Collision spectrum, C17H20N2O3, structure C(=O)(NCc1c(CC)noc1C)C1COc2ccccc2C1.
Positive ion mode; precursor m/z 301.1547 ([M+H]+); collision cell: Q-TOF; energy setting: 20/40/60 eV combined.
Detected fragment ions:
30-100%: m/z 301.1551 [C17H21N2O3+]	124.0764 [C7H10NO+]	112.0764 [C6H10NO+]	105.0705 [C8H9+]	96.0449 [C5H6NO+]
5-30%: m/z 190.0853 [C11H12NO2+]	178.0869 [C10H12NO2+]	161.0605 [C10H9O2+]	133.0654 [C9H9O+]	103.0548 [C8H7+]	79.0550 [C6H7+]	77.0397 [C6H5+]
CCS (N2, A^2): 165.2
